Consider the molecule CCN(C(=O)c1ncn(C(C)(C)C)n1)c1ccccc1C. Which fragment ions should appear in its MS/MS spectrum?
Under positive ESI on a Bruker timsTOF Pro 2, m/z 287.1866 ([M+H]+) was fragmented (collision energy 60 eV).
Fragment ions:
[69.009, 11] [77.039, 10][C6H5+] [79.056, 10][C6H7+] [91.055, 100][C7H7+] [93.058, 6] [95.037, 4]
[96.020, 95][C3H2N3O+] [106.066, 54][C7H8N+] [107.074, 29][C7H9N+] [108.082, 9][C7H10N+] [115.056, 4][C9H7+] [116.051, 21][C8H6N+]
[118.066, 9][C8H8N+] [119.037, 8][C5H3N4+] [119.074, 11][C8H9N+] [120.082, 75][C8H10N+] [132.045, 17][C8H6NO+] [134.061, 47][C8H8NO+]
[134.097, 8][C9H12N+] [162.092, 9][C10H12NO+]
Collision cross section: 164.4
